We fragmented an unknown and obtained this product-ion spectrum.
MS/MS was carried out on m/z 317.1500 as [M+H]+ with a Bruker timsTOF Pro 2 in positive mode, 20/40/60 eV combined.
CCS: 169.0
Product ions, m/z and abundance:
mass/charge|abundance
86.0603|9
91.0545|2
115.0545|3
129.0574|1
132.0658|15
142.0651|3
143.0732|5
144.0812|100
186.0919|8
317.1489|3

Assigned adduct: [M+H]+. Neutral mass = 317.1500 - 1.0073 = 316.1427 Da.
46 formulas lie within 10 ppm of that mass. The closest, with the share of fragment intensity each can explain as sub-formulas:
C10H20N8O2S -0.9 ppm, 94%
C17H20N2O4 +1.3 ppm, 100%
C11H21N6O3P +4.6 ppm, 98%
C8H25N6O3PS -6.1 ppm, 99%
C10H17FN8O3 +6.2 ppm, 98%
We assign C17H20N2O4, which fits the MS/MS peaks best (+1.3 ppm; RDBE = 9).
Sub-formulas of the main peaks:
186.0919 C12H12NO+, loss of C5H9NO3
144.0812 C10H10N+, loss of C7H11NO4
143.0732 C10H9N+, loss of C7H12NO4
142.0651 C10H8N+, loss of C7H13NO4
132.0658 C5H10NO3+, loss of C12H11NO
86.0603 C4H8NO+, loss of C13H13NO3
Substructure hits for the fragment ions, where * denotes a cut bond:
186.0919 *C(=O)CCc1c[nH]c2c(C)cccc12
144.0812 *Cc1c[nH]c2c(C)cccc12
143.0732 *Cc1c[nH]c2c(C)cccc12
142.0651 *Cc1c[nH]c2c(C)cccc12
The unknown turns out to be 4-[3-(7-methyl-1H-indol-3-yl)propanoyl]morpholine-3-carboxylic acid; its formula is C17H20N2O4 and its SMILES is Cc1cccc2c(CCC(=O)N3CCOCC3C(=O)O)c[nH]c12.
The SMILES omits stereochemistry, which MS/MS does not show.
